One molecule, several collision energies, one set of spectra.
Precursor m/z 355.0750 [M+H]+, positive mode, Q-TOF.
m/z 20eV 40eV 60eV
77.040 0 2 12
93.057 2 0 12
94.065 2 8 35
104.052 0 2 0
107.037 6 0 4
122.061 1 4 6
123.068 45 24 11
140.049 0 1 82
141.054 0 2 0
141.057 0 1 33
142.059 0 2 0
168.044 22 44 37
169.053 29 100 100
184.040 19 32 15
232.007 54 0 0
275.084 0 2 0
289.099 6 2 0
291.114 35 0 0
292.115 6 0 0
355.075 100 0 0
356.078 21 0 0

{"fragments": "232.007 C11H6NO3S+, 168.044 C11H6NO+, 140.049 C10H6N+, 123.068 C7H9NO+, 94.065 C6H8N+, 93.057 C6H7N+, 77.040 C6H5+", "formula": "C18H14N2O4S", "smiles": "COc1cccc(NS(=O)(=O)c2ccc3c4c(cccc24)C(=O)N3)c1"}
